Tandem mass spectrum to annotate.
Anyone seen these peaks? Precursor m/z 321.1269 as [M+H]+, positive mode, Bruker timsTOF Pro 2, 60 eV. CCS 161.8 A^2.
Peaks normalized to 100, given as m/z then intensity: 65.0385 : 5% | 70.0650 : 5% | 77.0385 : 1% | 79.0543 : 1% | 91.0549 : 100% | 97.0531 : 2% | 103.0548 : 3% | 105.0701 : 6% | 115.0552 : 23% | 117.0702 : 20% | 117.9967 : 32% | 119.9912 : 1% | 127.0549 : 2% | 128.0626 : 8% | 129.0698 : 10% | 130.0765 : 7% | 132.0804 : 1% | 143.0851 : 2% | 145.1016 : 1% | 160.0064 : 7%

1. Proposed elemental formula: C16H20N2O3S
2. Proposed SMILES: Cc1noc(C)c1S(=O)(=O)N1CCCC1Cc1ccccc1
3. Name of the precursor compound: 4-[(2-benzylpyrrolidin-1-yl)sulfonyl]-3,5-dimethyl-1,2-oxazole
